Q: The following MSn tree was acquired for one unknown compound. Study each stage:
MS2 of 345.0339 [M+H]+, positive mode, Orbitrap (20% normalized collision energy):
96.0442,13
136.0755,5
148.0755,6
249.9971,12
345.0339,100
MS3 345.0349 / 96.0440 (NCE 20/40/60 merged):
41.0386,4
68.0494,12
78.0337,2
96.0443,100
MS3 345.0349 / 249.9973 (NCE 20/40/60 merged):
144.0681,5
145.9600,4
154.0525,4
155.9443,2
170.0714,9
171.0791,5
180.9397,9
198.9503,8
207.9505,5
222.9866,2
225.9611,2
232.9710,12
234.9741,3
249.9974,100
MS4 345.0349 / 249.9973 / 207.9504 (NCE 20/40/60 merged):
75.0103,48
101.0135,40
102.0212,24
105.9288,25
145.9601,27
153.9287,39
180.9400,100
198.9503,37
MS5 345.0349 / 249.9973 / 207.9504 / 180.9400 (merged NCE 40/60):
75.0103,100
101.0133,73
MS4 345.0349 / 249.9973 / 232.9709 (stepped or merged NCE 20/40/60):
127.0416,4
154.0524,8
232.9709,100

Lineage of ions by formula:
C15H14BrN4O+, minus C10H8BrN3 gives C5H6NO+
C15H14BrN4O+, minus C5H5NO gives C10H9BrN3+, minus C3H6 gives C7H3BrN3+, minus CHN gives C6H2BrN2+
C15H14BrN4O+, minus C5H5NO gives C10H9BrN3+, minus H3N gives C10H6BrN2+
formula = C15H13BrN4O
name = 5-bromo-2-{3-[(pyridin-3-yloxy)methyl]azetidin-1-yl}pyridine-3-carbonitrile
smiles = n1cc(Br)cc(C#N)c1N1CC(COc2cccnc2)C1
